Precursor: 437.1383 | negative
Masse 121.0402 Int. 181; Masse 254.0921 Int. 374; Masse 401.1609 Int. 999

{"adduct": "[M+Cl]-", "formula": "C23H22N4O3", "precursor_ion": "C23H22ClN4O3-", "fragments": "401.1609 C23H21N4O3-", "groups": "amide, benzene ring, pyrimidine", "smiles": "CC(NC(=O)c1cn(C)c2c(=O)n(Cc3ccccc3)c(=O)[nH]c12)c1ccccc1", "instrument": "Orbitrap ID-X, MSn scans merged into one pseudo-MS2", "collision_energy": "stepped or merged NCE 15/20/40/60"}
